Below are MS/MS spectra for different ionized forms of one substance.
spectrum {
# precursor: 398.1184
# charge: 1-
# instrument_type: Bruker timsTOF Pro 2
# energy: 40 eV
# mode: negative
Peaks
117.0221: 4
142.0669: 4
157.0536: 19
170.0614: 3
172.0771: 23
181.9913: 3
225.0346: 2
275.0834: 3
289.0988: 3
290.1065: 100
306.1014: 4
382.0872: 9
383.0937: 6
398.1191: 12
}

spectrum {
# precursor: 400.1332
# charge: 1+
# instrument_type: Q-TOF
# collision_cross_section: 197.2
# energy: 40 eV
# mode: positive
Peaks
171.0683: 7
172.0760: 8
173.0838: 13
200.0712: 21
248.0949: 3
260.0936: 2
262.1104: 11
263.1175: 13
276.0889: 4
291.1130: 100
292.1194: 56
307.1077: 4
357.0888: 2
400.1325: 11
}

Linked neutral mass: 399.1257 from 398.1184 as [M-H]-, 399.1259 from 400.1332 as [M+H]+
Suggest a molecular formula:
C20H21N3O4S
Fragmentation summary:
from the [M+H]+ precursor, 291.1130 C18H15N2O2+, 263.1175 C17H15N2O+, 200.0712 C12H10NO2+, 173.0838 C11H11NO+, 172.0760 C11H10NO+
SMILES:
COc1ccc2nc(C)cc(C(=O)Nc3ccc(S(=O)(=O)N(C)C)cc3)c2c1
Can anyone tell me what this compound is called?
N-[4-(dimethylsulfamoyl)phenyl]-6-methoxy-2-methylquinoline-4-carboxamide
